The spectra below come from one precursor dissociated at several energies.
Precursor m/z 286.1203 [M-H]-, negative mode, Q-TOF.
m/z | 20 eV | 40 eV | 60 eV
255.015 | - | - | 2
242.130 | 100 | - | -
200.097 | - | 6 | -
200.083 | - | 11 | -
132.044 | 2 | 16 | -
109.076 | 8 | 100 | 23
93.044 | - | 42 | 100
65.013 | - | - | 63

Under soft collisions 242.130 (C14H16N3O-) leads; under hard collisions 93.044 (C5H5N2-) leads.
{"fragments": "242.130 C14H16N3O-, 132.044 C8H6NO-, 109.076 C6H9N2-, 93.044 C5H5N2-, 65.013 C3HN2-", "formula": "C15H17N3O3", "smiles": "CC(C)n1ccc(C(=O)Nc2ccccc2CC(=O)O)n1"}
